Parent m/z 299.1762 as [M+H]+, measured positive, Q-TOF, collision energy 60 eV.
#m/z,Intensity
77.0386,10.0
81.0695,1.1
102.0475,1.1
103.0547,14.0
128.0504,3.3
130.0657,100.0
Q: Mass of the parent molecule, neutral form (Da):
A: 298.1681
Q: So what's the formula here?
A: C18H22N2O2
Q: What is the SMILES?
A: O=C(CCc1ccc2[nH]ccc2c1)N1CC(C2CCOC2)C1
